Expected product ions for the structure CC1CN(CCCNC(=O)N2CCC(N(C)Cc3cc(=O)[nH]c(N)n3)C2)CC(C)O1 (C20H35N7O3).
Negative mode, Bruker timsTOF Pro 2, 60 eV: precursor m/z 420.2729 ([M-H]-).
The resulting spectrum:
{"peak_list": [[180.114,100],[222.134,77],[222.140,15],[108.020,11],[135.046,7],[135.041,5],[123.057,3],[123.043,3]]}
